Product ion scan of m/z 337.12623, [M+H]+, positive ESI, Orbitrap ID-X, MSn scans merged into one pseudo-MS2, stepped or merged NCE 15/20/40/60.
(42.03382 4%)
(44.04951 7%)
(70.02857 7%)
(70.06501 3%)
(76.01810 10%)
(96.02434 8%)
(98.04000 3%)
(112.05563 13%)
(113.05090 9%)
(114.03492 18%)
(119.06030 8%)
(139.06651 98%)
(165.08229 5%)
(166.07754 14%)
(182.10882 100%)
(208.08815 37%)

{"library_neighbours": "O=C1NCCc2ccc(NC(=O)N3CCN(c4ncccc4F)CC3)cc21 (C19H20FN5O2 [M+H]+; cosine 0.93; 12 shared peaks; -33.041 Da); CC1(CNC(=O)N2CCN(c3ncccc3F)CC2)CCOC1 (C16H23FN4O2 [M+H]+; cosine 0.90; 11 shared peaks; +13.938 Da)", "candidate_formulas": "C16H15F3N4O (-2.5 ppm), C9H21FN2O10 (+2.8 ppm), C16H21ClN4S (+4.2 ppm), C18H19ClF2N2 (-4.5 ppm); 34 CHNOPSFCl formulas within 5 ppm", "formula": "C16H15F3N4O", "fragments": "208.08815 C10H11FN3O+; 182.10882 C9H13FN3+; 166.07754 C8H9FN3+; 139.06651 C7H8FN2+; 112.05563 C6H7FN+", "groups": "urea; benzene ring; pyridine; piperazine; aryl fluoride", "smiles": "O=C(Nc1cc(F)cc(F)c1)N1CCN(c2ncccc2F)CC1"}
